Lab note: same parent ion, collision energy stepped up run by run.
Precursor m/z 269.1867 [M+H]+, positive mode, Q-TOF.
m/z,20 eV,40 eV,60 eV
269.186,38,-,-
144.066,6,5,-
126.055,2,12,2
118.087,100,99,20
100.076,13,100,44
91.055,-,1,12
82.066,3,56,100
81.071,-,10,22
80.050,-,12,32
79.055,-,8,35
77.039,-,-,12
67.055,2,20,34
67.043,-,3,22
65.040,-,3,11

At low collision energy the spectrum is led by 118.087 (C5H12NO2+); at high energy, 82.066 (C5H8N+) takes over.
{"fragments": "126.055 C6H8NO2+, 118.087 C5H12NO2+, 100.076 C5H10NO+, 91.055 C7H7+, 82.066 C5H8N+, 81.071 C6H9+, 80.050 C5H6N+, 79.055 C6H7+", "formula": "C14H24N2O3", "smiles": "C1CCC1C(NC(=O)N1CC(O)CC1CO)C1CC1", "name": "(2S,4S)-N-[cyclobutyl(cyclopropyl)methyl]-4-hydroxy-2-(hydroxymethyl)pyrrolidine-1-carboxamide"}
